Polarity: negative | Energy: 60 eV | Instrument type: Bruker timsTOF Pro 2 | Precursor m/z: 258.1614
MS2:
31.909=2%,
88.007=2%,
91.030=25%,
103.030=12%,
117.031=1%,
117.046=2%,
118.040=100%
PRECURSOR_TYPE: [M-H]-. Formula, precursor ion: C15H20N3O-. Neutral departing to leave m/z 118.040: C9H16O. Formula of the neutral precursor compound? C15H21N3O. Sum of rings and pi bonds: 7. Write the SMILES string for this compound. CC(C)C1OCCCC1CNc1ccc(C#N)nc1. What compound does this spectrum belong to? 5-({[2-(propan-2-yl)oxan-3-yl]methyl}amino)pyridine-2-carbonitrile.
